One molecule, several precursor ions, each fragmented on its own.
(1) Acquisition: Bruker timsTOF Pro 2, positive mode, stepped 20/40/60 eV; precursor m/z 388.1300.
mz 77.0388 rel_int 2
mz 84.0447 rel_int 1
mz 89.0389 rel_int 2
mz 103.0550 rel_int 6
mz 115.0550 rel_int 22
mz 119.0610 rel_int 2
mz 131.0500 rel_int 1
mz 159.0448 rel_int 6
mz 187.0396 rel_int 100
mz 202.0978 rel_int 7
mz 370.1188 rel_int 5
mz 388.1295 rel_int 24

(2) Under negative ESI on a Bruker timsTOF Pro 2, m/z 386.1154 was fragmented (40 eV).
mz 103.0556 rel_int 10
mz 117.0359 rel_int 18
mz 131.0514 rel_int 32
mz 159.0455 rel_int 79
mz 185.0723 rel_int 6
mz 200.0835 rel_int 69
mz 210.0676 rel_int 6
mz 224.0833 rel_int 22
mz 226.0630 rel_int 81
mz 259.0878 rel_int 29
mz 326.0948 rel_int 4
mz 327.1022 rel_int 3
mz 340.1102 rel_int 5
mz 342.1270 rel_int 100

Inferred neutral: 387.1227 from 388.1300 as [M+H]+; 387.1227 from 386.1154 as [M-H]-
- Identify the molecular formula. C22H17N3O4
- What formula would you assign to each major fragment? from the [M+H]+ precursor, 202.0978 C11H12N3O+; 187.0396 C11H7O3+; 159.0448 C10H7O2+; 115.0550 C9H7+; 103.0550 C8H7+
- Structural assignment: Cc1cc(=O)[nH]c(-c2cccc(NC(=O)c3c(C)c4ccccc4oc3=O)c2)n1
